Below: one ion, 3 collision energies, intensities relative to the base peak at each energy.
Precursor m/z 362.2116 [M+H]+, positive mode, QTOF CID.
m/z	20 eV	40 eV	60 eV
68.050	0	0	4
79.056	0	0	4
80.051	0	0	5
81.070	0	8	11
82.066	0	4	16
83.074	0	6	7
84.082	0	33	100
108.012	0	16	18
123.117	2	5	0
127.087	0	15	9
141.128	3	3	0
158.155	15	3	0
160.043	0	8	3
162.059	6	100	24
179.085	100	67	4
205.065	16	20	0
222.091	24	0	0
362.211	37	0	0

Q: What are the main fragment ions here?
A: 162.059 C6H12NO2S+; 158.155 C9H20NO+; 127.087 C6H11N2O+; 108.012 C2H6NO2S+; 84.082 C5H10N+; 82.066 C5H8N+; 81.070 C6H9+
Q: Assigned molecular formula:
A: C16H31N3O4S
Q: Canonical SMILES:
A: C(NC(=O)NC1CCOC(CC(C)C)C1)C1CCN(S(C)(=O)=O)C1
